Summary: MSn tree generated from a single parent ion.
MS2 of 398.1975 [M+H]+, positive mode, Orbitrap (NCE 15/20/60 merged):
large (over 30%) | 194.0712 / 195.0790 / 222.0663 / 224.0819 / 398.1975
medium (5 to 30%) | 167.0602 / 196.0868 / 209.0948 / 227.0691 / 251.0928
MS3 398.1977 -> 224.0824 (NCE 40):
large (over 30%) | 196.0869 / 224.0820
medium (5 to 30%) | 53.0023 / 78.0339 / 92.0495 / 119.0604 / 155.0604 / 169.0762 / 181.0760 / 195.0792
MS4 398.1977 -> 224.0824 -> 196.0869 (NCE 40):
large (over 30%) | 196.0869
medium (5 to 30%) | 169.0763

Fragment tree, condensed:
C24H24N5O+ -(C11H14N2)-> C13H10N3O+ -(CO)-> C12H10N3+
Candidate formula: C24H23N5O
Predicted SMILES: Cc1ccccc1N1CCN(C(=O)c2ccc(-n3cnc4ccccc43)nc2)CC1
